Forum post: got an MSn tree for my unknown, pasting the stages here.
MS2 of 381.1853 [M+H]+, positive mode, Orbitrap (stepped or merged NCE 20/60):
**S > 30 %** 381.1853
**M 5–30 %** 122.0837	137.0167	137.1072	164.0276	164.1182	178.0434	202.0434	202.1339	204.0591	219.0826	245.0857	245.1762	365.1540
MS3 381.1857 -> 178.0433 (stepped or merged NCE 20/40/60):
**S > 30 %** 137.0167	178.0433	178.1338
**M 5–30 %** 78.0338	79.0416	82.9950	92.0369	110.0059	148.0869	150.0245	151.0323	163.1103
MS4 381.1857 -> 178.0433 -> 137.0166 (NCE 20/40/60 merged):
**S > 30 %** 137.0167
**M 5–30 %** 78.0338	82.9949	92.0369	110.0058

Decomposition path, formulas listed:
C20H25N6S+ -(C12H17N3)-> C8H8N3S+ -(C2H3N)-> C6H5N2S+
1. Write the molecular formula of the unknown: C20H24N6S
2. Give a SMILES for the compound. CC(C)(C)c1ccc(N2CC3CN(c4nc5cnccc5s4)CC3C2)nn1
